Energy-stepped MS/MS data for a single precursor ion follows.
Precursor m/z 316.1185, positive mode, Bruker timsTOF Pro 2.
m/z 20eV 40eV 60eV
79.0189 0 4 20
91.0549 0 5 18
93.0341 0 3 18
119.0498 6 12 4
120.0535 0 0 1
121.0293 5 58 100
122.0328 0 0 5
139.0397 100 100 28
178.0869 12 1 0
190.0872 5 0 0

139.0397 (C7H7O3+) is most intense at low collision energy but is overtaken by 121.0293 (C7H5O2+) at high collision energy.
Give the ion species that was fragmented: [M+H]+. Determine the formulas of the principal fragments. 178.0869 C10H12NO2+; 139.0397 C7H7O3+; 121.0293 C7H5O2+; 119.0498 C8H7O+; 93.0341 C6H5O+; 91.0549 C7H7+; 79.0189 C5H3O+. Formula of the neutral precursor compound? C17H17NO5. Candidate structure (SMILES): Cc1oc(CN(C)C(=O)C2Cc3ccccc3O2)cc1C(=O)O. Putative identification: 5-{[1-(2,3-dihydro-1-benzofuran-2-yl)-N-methylformamido]methyl}-2-methylfuran-3-carboxylic acid.
